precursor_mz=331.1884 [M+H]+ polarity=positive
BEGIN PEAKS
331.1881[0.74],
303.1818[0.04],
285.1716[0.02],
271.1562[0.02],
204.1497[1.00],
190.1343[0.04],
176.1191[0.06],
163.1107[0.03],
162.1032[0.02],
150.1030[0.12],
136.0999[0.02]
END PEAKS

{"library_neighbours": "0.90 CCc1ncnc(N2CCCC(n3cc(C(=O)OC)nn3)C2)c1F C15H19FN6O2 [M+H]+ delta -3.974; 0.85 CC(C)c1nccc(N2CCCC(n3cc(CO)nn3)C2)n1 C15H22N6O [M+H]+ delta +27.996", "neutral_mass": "330.1804", "formula": "C16H22N6O2", "smiles": "COC(=O)c1cn(C2CCCN(c3nc(C)nc(C)c3C)C2)nn1", "instrument": "Bruker timsTOF Pro 2", "collision_energy": "20 eV", "ccs": "172.2"}
